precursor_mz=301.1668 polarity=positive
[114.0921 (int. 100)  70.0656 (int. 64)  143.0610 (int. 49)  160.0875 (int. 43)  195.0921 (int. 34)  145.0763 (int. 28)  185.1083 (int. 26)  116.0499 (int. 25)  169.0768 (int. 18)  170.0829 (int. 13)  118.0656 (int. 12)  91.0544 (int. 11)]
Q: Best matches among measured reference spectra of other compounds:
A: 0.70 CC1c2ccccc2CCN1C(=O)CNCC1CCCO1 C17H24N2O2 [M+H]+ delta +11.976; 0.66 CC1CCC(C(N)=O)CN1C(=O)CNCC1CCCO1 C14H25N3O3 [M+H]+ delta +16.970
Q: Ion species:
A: [M+H]+
Q: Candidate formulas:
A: C14H25N2O3P (-2.5 ppm), C16H20N4O2 (+3.0 ppm), C11H21ClN8 (+5.8 ppm); 25 CHNOPSFCl formulas within 10 ppm
Q: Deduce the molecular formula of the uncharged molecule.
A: C16H20N4O2
Q: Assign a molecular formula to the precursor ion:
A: C16H21N4O2+
Q: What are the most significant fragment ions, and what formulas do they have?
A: 195.0921 C13H11N2+; 160.0875 C9H10N3+; 143.0610 C9H7N2+; 114.0921 C6H12NO+; 70.0656 C4H8N+
Q: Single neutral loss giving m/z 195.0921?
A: C3H10N2O2
Q: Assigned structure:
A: Cc1cccc2c(NC3CCCN(CCO)C3=O)ncnc12
Q: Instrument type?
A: Bruker timsTOF Pro 2
Q: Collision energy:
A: 60 eV
Q: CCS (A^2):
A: 173.1
